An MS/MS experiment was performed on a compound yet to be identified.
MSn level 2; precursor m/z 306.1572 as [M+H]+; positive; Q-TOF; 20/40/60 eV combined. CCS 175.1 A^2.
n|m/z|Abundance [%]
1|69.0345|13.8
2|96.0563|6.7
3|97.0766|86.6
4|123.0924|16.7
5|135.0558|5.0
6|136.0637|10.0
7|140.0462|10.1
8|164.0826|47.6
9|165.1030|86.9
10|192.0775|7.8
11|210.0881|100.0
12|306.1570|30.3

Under [M+H]+, neutral M equals 306.1572 - 1.0073 = 305.1499 Da.
Neutral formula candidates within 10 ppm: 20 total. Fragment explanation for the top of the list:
C14H19N5O3 +3.7 ppm, 100%
C12H21F2N5S +4.4 ppm, 88%
C9H20ClN9O +6.5 ppm, 87%
C9H17F2N9O -8.2 ppm, 74%
C14H22ClF2N3 +9.5 ppm, 83%
Only C14H19N5O3 explains m/z 164.0826, assigning it to C8H10N3O+; C12H21F2N5S does not.
Best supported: C14H19N5O3, mass error +3.7 ppm, RDBE 8.
Proposed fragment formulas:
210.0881 C9H12N3O3+, loss of C5H8N2
165.1030 C9H13N2O+, loss of C5H7N3O2
164.0826 C8H10N3O+, loss of C6H10N2O2
140.0462 C5H6N3O2+, loss of C9H14N2O
123.0924 C7H11N2+, loss of C7H9N3O3
97.0766 C5H9N2+, loss of C9H11N3O3
69.0345 C4H5O+, loss of C10H15N5O2
Structural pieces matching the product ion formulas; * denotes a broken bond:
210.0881 *C(C)CC(=O)Nc1cnn(CC(=O)O)c1
165.1030 *C(=O)CC(C)n1nc(C)cc1C
140.0462 *Nc1cnn(CC(=O)O)c1
123.0924 *C(C)n1nc(C)cc1C
Everything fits O=C(CC(C)n1nc(C)cc1C)Nc1cnn(CC(=O)O)c1, a C14H19N5O3 molecule.
